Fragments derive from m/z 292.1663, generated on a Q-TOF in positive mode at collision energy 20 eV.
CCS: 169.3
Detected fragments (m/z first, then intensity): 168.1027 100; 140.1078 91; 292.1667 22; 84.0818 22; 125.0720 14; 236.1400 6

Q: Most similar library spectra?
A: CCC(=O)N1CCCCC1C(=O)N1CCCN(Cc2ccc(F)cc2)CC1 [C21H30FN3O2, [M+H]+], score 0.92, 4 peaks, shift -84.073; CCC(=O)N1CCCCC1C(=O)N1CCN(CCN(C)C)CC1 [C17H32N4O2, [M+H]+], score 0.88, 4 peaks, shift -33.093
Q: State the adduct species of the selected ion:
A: [M+H]+
Q: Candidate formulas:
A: C15H21N3O3 (+2.5 ppm), C8H18FN9O2 (+7.8 ppm), C10H19F2N7O (-9.9 ppm); 15 CHNOPSFCl formulas within 10 ppm
Q: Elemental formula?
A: C15H21N3O3
Q: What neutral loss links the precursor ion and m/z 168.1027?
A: C6H8N2O
Q: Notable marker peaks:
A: 84.0818 = tetrahydropyridinium (piperidine type)
Q: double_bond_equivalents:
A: 7
Q: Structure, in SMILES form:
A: CCC(=O)N1CCCCC1C(=O)Nc1cnccc1OC
